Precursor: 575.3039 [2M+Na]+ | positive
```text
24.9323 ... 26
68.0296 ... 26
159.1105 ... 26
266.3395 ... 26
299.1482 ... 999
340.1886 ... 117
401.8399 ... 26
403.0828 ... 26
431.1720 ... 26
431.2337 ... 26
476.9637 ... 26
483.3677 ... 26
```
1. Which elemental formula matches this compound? C14H20N4O2
2. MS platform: Bruker timsTOF Pro 2
3. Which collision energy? 20 eV
4. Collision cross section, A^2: 240.7
